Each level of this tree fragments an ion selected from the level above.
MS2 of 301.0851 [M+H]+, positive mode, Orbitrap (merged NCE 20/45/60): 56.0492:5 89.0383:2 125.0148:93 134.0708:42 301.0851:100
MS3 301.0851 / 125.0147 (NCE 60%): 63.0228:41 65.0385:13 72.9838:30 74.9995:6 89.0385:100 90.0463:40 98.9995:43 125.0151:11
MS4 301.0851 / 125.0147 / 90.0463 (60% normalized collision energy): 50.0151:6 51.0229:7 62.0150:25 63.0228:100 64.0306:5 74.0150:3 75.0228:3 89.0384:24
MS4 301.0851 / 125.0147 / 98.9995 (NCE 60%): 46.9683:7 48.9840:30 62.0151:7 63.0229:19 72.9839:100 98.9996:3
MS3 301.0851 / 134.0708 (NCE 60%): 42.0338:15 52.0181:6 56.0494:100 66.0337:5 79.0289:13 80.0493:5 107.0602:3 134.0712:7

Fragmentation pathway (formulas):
C15H14ClN4O+, minus C8H8N4O gives C7H6Cl+, minus Cl gives C7H6+
C15H14ClN4O+, minus C8H8N4O gives C7H6Cl+, minus C2H2 gives C5H4Cl+
C15H14ClN4O+, minus C8H6ClNO gives C7H8N3+
- Write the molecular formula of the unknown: C15H13ClN4O
- What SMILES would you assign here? Cc1cn2nc(C(=O)NCc3ccccc3Cl)ccc2n1
